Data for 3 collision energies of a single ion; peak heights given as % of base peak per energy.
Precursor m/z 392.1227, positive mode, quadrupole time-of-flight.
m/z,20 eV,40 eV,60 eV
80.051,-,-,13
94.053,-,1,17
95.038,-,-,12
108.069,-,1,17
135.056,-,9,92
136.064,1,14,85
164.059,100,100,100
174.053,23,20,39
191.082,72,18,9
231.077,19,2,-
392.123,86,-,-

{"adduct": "[M+H]+", "formula": "C19H16F3N3O3", "smiles": "O=C1COc2cc(NC3CCN(c4ccc(C(F)(F)F)cc4)C3=O)ccc2N1"}
